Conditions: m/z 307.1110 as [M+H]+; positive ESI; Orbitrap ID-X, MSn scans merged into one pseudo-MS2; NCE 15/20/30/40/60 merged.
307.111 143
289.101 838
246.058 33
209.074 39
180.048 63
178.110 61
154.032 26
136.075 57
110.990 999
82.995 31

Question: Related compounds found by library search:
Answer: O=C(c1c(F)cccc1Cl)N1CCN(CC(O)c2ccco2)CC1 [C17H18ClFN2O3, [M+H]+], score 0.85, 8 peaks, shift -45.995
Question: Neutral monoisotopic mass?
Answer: 306.1038
Question: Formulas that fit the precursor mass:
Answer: C15H18N2O3S (-0.3 ppm), C14H20ClFO4 (+1.0 ppm), C15H15F5O (-1.9 ppm), C11H21ClF2O5 (-2.7 ppm), C12H19FN2O4S (-4.0 ppm); 28 CHNOPSFCl formulas within 5 ppm
Question: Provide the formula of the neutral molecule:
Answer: C15H18N2O3S
Question: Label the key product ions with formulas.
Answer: 289.101 C15H17N2O2S+, 246.058 C13H12NO2S+, 209.074 C10H13N2OS+, 180.048 C9H10NOS+, 178.110 C10H14N2O+, 136.075 C8H10NO+, 110.990 C5H3OS+, 82.995 C4H3S+
Question: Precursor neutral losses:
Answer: H2O (water) to 289.101
Question: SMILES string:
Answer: O=C(c1cccs1)N1CCN(CC(O)c2ccco2)CC1
